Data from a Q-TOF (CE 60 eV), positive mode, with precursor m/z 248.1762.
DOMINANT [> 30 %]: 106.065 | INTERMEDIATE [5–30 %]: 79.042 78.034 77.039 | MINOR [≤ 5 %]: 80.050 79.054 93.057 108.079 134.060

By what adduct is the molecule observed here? [M+H]+. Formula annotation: C14H21N3O. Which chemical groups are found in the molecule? amide; secondary amine; pyridine; piperazine. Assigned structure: CC1CN(C(=O)C(C)c2cccnc2)CC(C)N1. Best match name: 1-(3,5-dimethylpiperazin-1-yl)-2-(pyridin-3-yl)propan-1-one.
